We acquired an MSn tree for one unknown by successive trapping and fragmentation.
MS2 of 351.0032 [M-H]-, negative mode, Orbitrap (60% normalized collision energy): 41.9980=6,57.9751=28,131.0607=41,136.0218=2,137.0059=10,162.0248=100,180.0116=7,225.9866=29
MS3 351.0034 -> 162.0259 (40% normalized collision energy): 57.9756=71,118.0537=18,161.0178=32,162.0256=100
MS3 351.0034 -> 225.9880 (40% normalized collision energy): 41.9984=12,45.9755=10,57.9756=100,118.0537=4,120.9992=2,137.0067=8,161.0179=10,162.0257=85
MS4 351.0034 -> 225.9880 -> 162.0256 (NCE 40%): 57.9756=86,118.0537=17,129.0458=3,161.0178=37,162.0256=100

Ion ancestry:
C15H12ClN2O2S2- -(C7H6ClO2S)-> C8H6N2S-
C15H12ClN2O2S2- -(C7H6Cl)-> C8H6N2O2S2- -(O2S)-> C8H6N2S-
formula	C15H13ClN2O2S2
smiles	N1C(SCc2ccccc2Cl)=NS(=O)(=O)c2ccc(C)cc21
